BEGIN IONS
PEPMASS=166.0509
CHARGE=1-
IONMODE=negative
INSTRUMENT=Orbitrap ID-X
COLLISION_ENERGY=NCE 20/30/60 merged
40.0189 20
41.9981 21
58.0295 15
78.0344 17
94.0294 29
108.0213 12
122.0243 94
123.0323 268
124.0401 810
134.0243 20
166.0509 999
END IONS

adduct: [M-H]-
neutral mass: 167.0582
fragments: 124.0401 C6H6NO2-; 123.0323 C6H5NO2-; 122.0243 C6H4NO2-
formula: C8H9NO3
groups: amide; phenol; benzene ring
smiles: CC(=O)Nc1ccc(O)c(O)c1
name: 3-Hydroxyacetaminophen
